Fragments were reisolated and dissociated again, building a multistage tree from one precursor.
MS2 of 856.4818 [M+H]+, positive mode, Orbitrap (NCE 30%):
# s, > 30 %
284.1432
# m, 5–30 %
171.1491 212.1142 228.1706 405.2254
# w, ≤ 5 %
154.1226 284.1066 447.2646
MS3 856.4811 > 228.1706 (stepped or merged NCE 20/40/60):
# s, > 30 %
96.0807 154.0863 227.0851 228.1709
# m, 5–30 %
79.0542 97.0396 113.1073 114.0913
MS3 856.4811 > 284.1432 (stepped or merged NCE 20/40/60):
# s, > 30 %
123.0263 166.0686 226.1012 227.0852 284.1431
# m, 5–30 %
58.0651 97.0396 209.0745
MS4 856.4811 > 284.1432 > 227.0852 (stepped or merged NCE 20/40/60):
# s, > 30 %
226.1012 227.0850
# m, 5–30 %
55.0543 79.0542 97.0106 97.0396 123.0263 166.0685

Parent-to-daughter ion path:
C36H66N13O9S+ -(C25H44N10O7S)-> C11H22N3O2+
FORMULA: C36H65N13O9S
SMILES: [N-]=[N+]=NCC(=O)NC(CCCN=C(N)N)C(=O)NCC(=O)NCCCCCC(=O)NCCCOCCOCCOCCCNC(=O)CCCCC1SCC2NC(=O)NC21
